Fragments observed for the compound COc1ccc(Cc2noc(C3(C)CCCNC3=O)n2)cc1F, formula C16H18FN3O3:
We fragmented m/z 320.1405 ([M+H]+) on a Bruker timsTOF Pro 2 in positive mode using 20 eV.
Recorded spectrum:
320.1404 13
207.0572 21
181.0779 15
139.0559 100
114.0915 6
112.0760 10
84.0808 8
